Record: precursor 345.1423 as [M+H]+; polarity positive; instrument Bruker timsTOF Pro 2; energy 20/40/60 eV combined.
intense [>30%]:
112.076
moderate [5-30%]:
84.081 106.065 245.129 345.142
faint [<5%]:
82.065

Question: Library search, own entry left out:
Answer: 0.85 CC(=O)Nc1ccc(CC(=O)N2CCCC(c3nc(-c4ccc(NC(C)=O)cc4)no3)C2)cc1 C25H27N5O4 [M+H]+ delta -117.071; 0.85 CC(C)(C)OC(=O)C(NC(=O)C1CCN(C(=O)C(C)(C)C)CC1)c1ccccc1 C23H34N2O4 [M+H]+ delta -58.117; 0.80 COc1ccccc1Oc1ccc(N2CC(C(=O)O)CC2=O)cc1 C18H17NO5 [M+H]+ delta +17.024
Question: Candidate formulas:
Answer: C11H25N2O8P (+0.5 ppm), C16H19F3N2O3 (+0.7 ppm), C13H20N4O7 (+5.3 ppm), C19H24N2S2 (-8.9 ppm); 71 CHNOPSFCl formulas within 10 ppm
Question: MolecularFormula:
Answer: C16H19F3N2O3
Question: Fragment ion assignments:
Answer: 245.129 C14H17N2O2+, 112.076 C6H10NO+, 106.065 C7H8N+, 84.081 C5H10N+
Question: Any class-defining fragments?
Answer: 84.081 = tetrahydropyridinium (piperidine type)
Question: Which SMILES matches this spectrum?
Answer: CN1C(=O)CCCC1C(=O)Nc1ccc(COCC(F)(F)F)cc1
Question: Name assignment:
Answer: 1-methyl-6-oxo-N-{4-[(2,2,2-trifluoroethoxy)methyl]phenyl}piperidine-2-carboxamide
